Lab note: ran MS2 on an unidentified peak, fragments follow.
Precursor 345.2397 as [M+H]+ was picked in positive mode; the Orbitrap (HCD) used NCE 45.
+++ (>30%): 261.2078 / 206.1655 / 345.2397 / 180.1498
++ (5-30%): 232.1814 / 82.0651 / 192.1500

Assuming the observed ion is [M+H]+, M is 345.2397 - 1.0073 = 344.2324 Da.
10 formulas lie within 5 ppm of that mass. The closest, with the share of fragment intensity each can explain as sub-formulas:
C18H28N6O -0.1 ppm, 100%
C20H31F3O -0.8 ppm, 43%
C15H29FN6O2 -3.4 ppm, 54%
C17H32N2O5 +3.8 ppm, 41%
C16H33N4O2P -4.9 ppm, 54%
In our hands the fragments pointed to C18H28N6O: -0.1 ppm, RDBE 8.
So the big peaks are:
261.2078 C15H25N4+, loss of C3H4N2O
232.1814 C14H22N3+, loss of C4H7N3O
206.1655 C12H20N3+, loss of C6H9N3O
192.1500 C11H18N3+, loss of C7H11N3O
180.1498 C10H18N3+, loss of C8H11N3O
82.0651 C5H8N+, loss of C13H21N5O
Suggested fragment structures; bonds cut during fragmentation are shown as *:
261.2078 *CN1CCN(c2cc(CC)nc(C(C)(C)C)n2)CC1
232.1814 *CCN(CC*)c1cc(CC)nc(C(C)(C)C)n1
180.1498 *N(*)c1cc(CC)nc(C(C)(C)C)n1
Compound: CC(C)(C)c1nc(CC)cc(N2CCN(Cc3nnc(C)o3)CC2)n1; Formula: C18H28N6O
Remember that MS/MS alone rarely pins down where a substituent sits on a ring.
